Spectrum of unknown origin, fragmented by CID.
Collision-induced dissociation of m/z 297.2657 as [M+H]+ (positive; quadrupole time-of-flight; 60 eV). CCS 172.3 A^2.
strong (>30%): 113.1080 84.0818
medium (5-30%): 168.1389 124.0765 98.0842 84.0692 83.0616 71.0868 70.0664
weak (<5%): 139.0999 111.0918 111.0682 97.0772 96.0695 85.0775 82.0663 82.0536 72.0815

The [M+H]+ assignment implies a neutral mass of 297.2657 - 1.0073 = 296.2584 Da.
Even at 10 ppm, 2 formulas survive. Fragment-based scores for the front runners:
C16H32N4O +2.7 ppm, 100%
C9H29FN10 +7.9 ppm, 3%
The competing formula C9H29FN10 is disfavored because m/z 124.0765, explained by C16H32N4O as C7H10NO+, is not a subformula ion of it.
In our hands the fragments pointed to C16H32N4O: +2.7 ppm, RDBE 3.
Main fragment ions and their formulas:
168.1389 C10H18NO+, loss of C6H15N3
124.0765 C7H10NO+, loss of C9H23N3
113.1080 C6H13N2+, loss of C10H20N2O
98.0842 C5H10N2+, loss of C11H23N2O
84.0818 C5H10N+, loss of C11H23N3O
84.0692 C4H8N2+, loss of C12H25N2O
83.0616 C4H7N2+, loss of C12H26N2O
71.0868 C5H11+, loss of C11H22N4O
70.0664 C4H8N+, loss of C12H25N3O
Fragment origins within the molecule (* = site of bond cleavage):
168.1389 *CCN(CC*)C(=O)C(CC)CC
113.1080 *CCN1CCNCC1
98.0842 *CN1CCNCC1
84.0692 *N1CCNCC1
This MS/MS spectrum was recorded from CCC(CC)C(=O)N1CCN(CCN2CCNCC2)CC1, which has the formula C16H32N4O.
